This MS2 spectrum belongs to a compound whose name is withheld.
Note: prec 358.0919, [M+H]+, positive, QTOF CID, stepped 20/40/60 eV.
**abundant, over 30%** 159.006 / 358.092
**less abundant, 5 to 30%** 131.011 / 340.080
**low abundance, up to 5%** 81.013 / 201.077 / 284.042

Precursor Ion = C17H11F3N5O+
Formula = C17H10F3N5O
Rdbe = 14
Smiles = Cc1nc(NC(=O)c2c(F)cc(F)cc2F)n(-c2ccc(C#N)cc2)n1
